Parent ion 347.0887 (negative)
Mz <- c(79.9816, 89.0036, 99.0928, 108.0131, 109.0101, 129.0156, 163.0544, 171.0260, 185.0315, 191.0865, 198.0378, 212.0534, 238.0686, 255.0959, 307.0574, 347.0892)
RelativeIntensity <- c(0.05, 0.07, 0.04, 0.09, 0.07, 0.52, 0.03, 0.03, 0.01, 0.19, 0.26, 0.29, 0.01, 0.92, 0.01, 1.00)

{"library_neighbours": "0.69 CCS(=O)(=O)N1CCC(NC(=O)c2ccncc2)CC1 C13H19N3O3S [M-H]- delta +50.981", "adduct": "[M-H]-", "formula": "C14H18F2N2O4S", "fragments": "255.0959 C12H13F2N2O2-; 191.0865 C7H15N2O2S-; 129.0156 C6H3F2O-", "groups": "amide, phenol, sulfonamide, benzene ring, piperazine, aryl fluoride", "smiles": "CCS(=O)(=O)N1CCN(C(=O)c2cc(F)cc(F)c2O)C(C)C1", "instrument": "Bruker timsTOF Pro 2", "collision_energy": "stepped 20/40/60 eV", "ccs": "174.5"}
